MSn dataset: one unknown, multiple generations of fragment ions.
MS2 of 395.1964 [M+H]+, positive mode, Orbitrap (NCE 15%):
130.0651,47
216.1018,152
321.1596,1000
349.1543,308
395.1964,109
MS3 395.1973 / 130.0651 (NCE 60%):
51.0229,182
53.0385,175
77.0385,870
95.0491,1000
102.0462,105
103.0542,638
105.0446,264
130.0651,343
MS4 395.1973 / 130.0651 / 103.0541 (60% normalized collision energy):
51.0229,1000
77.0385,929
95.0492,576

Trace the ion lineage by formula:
C23H27N2O4+, minus C14H19NO4 gives C9H8N+, minus CHN gives C8H7+
Question: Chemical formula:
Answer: C23H26N2O4
Question: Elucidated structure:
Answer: CCOC(=O)C(Cc1c[nH]c2ccccc12)NC(=O)COc1ccc(CC)cc1
